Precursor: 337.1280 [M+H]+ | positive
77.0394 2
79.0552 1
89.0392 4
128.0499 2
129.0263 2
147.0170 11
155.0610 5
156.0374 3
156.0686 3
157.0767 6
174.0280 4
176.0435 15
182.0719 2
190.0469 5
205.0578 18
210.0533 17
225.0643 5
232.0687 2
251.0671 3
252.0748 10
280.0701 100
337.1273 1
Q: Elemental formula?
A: C16H15F3N4O
Q: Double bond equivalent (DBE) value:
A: 10
Q: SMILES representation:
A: O=C(NC1CC1)c1cccc(CNc2nccc(C(F)(F)F)n2)c1
Q: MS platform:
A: Bruker timsTOF Pro 2
Q: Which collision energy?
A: stepped 20/40/60 eV
Q: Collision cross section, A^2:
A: 170.5
